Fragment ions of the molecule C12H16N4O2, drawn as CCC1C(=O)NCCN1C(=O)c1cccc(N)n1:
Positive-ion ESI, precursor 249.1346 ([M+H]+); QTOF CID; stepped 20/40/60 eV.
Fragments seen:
STRONG (over 30%)	93.0452 [C5H5N2+] 164.0825 [C8H10N3O+]
MEDIUM (5 to 30%)	66.0340 [C4H4N+] 120.0566 [C6H6N3+] 121.0408 [C6H5N2O+] 221.1391 [C11H17N4O+]
WEAK (up to 5%)	94.0433 103.0289 [C6H3N2+] 130.0863 149.1286 163.0977 [C8H11N4+] 203.1405 205.1476 249.1344 [C12H17N4O2+]
CCS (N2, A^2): 157.6
